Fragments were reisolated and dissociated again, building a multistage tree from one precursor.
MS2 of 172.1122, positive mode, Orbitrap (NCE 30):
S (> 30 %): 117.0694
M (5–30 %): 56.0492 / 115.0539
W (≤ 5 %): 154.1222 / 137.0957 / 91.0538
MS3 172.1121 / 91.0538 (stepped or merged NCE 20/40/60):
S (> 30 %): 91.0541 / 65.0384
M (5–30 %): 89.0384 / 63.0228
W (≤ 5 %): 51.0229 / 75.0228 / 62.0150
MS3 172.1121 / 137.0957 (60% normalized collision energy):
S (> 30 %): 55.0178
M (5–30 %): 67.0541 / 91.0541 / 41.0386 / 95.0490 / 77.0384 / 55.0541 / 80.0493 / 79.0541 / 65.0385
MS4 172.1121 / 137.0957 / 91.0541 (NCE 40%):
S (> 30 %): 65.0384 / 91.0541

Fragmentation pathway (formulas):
C12H14N+, minus C5H7N gives C7H7+
Q: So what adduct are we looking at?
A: [M+H]+
Q: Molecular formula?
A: C12H13N
Q: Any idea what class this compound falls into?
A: Benzenoids / Indanes
Q: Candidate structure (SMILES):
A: C#CCNC1CCc2ccccc21
Q: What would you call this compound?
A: rasagiline
